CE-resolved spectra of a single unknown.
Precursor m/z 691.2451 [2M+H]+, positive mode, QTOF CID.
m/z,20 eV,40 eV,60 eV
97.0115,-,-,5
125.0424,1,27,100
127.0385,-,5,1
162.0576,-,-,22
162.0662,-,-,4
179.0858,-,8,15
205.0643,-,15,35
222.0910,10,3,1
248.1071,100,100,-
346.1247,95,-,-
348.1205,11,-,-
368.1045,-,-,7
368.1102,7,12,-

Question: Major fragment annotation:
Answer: 346.1247 C14H24N3O3S2+, 205.0643 C7H13N2O3S+, 162.0576 C6H12NO2S+, 125.0424 C7H9S+
Question: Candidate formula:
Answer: C14H23N3O3S2
Question: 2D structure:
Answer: C1C(NC(=O)NC(C)c2ccc(C)s2)CCCN1S(C)(=O)=O
